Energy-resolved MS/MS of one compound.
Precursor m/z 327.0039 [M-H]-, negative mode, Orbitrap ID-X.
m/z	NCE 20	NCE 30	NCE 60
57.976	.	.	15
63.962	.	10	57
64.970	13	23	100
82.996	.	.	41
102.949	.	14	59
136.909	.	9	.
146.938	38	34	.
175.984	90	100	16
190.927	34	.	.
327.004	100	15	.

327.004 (C11H11N4O2S3-) is most intense at low collision energy but is overtaken by 64.970 (HO2S-) at high collision energy.
{"fragments": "82.996 C4H3S-; 64.970 HO2S-; 63.962 O2S-; 57.976 CNS-", "formula": "C11H12N4O2S3", "smiles": "Cc1nn2c(S(=O)(=O)NCc3cccs3)c(C)nc2s1", "name": "2,6-DIMETHYL-N-[(THIOPHEN-2-YL)METHYL]IMIDAZO[2,1-B][1,3,4]THIADIAZOLE-5-SULFONAMIDE"}
